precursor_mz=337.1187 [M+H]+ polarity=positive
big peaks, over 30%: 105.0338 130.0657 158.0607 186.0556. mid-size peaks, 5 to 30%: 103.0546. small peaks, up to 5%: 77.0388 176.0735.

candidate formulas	C19H16N2O4 (+1.2 ppm), C22H15F3 (-3.5 ppm), C18H21ClO4 (-4.2 ppm); 81 CHNOPSFCl formulas within 10 ppm
formula	C19H16N2O4
fragments	186.0556 C11H8NO2+; 158.0607 C10H8NO+; 130.0657 C9H8N+; 105.0338 C7H5O+
smiles	Cc1nc(C(=O)OCC(=O)Nc2ccccc2)c(-c2ccccc2)o1
name	(phenylcarbamoyl)methyl 2-methyl-5-phenyl-1,3-oxazole-4-carboxylate
instrument	Bruker timsTOF Pro 2
collision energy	40 eV
ccs	181.3
